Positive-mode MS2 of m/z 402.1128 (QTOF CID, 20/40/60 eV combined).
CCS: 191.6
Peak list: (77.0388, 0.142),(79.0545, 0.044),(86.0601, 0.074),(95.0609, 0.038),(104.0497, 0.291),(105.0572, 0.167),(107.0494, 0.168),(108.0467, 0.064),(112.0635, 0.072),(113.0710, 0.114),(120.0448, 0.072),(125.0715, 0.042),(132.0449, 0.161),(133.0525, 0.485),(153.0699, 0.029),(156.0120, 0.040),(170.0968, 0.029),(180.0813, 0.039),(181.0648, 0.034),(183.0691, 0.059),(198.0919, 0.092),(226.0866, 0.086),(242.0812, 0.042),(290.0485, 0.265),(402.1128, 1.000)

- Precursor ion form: [M+H]+
- What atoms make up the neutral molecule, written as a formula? C19H19N3O5S
- Top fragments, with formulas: 290.0485 C14H12NO4S+; 133.0525 C8H7NO+; 107.0494 C7H7O+; 105.0572 C7H7N+; 104.0497 C7H6N+
- Are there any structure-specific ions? 77.0388 = phenyl
- Which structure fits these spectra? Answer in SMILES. Cc1noc(NS(=O)(=O)c2ccc(NC(=O)COc3ccccc3)cc2)c1C
